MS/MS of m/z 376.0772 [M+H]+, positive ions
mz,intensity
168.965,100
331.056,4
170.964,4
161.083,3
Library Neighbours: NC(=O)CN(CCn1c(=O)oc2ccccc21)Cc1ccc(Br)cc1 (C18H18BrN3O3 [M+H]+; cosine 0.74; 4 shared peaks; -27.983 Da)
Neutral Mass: 375.0695
Formula: C16H18BrN5O
Name: 6-{4-[(4-bromophenyl)methyl]piperazin-1-yl}pyrazine-2-carboxamide
Smiles: NC(=O)c1cncc(N2CCN(Cc3ccc(Br)cc3)CC2)n1
Instrument: Bruker timsTOF Pro 2
Collision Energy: 40 eV
Ccs: 179.4
